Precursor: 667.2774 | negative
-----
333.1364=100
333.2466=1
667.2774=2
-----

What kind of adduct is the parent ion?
[2M-H]-
Q: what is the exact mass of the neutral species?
334.1430
Suggest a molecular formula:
C19H18N4O2
Which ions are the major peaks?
333.1364 C19H17N4O2-
Instrument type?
Bruker timsTOF Pro 2
Which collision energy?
20 eV
CCS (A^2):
254.1
